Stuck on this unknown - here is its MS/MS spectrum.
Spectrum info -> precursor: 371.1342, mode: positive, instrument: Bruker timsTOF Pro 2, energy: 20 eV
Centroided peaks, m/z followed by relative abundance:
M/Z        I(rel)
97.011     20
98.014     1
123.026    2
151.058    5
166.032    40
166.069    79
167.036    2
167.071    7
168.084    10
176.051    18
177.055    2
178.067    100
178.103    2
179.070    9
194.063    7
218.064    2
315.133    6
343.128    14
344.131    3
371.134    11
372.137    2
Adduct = [M+H]+
Fragments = 194.063 C10H12NOS+, 168.084 C9H14NS+, 166.069 C9H12NS+, 166.032 C8H8NOS+, 151.058 C9H11S+
Formula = C19H19FN4OS
Smiles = Cc1cc(F)ccc1-n1cc(C(=O)N2CCC(c3ccsc3)CC2)nn1
